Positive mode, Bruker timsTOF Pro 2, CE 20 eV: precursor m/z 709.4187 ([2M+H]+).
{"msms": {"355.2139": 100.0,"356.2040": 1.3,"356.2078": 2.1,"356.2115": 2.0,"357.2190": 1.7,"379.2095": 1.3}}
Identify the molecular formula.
C20H26N4O2
Identify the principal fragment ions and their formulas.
355.2139 C20H27N4O2+
Rings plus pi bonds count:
10
